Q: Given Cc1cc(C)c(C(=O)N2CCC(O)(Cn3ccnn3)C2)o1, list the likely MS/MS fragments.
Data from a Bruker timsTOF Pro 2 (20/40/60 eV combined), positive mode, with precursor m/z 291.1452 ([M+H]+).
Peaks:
123.044; 100 C7H7O2+ | 195.088; 16 C8H11N4O2+ | 291.145; 8 C14H19N4O3+ | 82.065; 5 C5H8N+ | 67.054; 3 C5H7+
CCS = 163.2
